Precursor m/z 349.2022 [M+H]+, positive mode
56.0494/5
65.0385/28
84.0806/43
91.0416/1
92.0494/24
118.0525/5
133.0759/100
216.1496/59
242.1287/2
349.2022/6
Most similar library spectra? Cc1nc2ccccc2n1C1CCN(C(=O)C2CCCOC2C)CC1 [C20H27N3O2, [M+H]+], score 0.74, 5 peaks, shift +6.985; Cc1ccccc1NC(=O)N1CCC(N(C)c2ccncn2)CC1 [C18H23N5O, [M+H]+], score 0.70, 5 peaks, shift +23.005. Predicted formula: C21H24N4O. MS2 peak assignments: 216.1496 C13H18N3+; 133.0759 C8H9N2+; 118.0525 C7H6N2+; 92.0494 C6H6N+; 84.0806 C5H10N+; 65.0385 C5H5+; 56.0494 C3H6N+. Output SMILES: Cn1c(C2CCCCN2C(=O)NCc2ccccc2)nc2ccccc21. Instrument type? Orbitrap ID-X, MSn scans merged into one pseudo-MS2. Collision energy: NCE 15/20/40/60 merged.
